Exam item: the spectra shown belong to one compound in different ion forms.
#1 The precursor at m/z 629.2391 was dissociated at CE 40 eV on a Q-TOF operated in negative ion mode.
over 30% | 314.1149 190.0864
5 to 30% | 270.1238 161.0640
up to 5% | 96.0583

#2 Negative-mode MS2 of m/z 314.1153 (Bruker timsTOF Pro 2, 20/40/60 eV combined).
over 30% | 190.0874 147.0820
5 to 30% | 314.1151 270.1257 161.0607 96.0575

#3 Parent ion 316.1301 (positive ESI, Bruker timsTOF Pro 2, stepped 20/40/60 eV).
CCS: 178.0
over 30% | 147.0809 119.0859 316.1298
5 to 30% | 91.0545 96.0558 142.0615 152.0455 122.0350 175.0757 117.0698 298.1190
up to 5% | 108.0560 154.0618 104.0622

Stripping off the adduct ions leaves 315.1232 from 629.2391 as [2M-H]-; 315.1226 from 314.1153 as [M-H]-; 315.1228 from 316.1301 as [M+H]+.
Proposed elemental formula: C16H17N3O4
Peak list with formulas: from the [M-H]- precursor, 270.1257 C15H16N3O2-, 190.0874 C11H12NO2-, 161.0607 C10H9O2-, 147.0820 C10H11O-, 96.0575 C4H6N3-
Compound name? 2-[3-(5,6-dimethyl-2,3-dihydro-1-benzofuran-3-amido)-1H-pyrazol-1-yl]acetic acid
Suggested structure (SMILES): Cc1cc2c(cc1C)C(C(=O)Nc1ccn(CC(=O)O)n1)CO2
